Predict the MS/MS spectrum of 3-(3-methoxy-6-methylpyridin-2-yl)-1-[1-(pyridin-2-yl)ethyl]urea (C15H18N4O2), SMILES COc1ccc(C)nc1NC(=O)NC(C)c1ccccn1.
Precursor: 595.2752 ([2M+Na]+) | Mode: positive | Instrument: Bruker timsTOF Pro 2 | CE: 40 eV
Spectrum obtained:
> 145.0742 47 C7H10N2Na+
> 161.0695 100 C7H10N2NaO+
> 171.0532 8 C8H8N2NaO+
> 187.0485 13 C8H8N2NaO2+
